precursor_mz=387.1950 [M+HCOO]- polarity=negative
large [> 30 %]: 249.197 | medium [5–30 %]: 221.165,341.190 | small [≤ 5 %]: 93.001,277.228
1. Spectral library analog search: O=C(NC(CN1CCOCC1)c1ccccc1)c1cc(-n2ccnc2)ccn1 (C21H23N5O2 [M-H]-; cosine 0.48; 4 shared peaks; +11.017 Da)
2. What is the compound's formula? C17H30N2O3S
3. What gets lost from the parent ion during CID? CH2O2 (formic acid from the adduct) to 341.190
4. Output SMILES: CC(NC(=O)CN1CCS(=O)(=O)C(C)(C)C1)C1CC2CCC1C2
5. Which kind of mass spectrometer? Bruker timsTOF Pro 2
6. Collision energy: 40 eV
7. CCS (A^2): 192.3
